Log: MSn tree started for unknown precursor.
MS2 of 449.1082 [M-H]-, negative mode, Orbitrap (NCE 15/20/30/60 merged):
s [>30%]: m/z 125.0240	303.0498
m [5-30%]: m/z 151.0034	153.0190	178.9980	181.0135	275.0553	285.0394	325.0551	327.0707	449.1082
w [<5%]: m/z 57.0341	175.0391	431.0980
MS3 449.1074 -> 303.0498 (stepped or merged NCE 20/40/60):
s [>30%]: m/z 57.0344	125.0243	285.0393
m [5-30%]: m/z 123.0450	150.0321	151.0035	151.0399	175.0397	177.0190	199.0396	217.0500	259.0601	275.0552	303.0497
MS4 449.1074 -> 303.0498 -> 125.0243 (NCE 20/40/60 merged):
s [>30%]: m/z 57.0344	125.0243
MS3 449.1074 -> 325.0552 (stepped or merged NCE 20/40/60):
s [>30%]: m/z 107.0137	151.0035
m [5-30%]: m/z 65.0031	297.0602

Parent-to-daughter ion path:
C21H21O11- -(C6H10O4)-> C15H11O7- -(C9H6O4)-> C6H5O3-
C21H21O11- -(C7H8O2)-> C14H13O9-
Question: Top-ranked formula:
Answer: C21H22O11
Question: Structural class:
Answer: Flavonoids / Flavonoid glycosides
Question: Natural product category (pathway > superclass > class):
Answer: Shikimates and Phenylpropanoids; Flavonoids
Question: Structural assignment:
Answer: CC1OC(Oc2cc(O)c3c(c2)OC(c2ccc(O)c(O)c2)C(O)C3=O)C(O)C(O)C1O
Question: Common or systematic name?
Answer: Taxifolin 7-O-rhamnoside
